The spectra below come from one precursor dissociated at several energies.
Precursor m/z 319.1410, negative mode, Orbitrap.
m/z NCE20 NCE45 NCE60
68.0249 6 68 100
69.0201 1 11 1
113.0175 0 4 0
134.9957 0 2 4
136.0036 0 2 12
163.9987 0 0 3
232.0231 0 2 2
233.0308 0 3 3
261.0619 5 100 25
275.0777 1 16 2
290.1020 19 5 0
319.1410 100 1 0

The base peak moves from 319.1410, C15H19N4O4-, at the lowest energy to 68.0249, C2H2N3-, at the highest.
- Which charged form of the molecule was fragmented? [M-H]-
- Peak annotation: 290.1020 C13H14N4O4-, 275.0777 C12H11N4O4-, 261.0619 C11H9N4O4-, 68.0249 C2H2N3-
- Give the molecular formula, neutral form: C15H20N4O4
- Inferred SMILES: C(C)Oc1c(OCC)cc(C(=O)Nn2cnnc2)cc1OCC
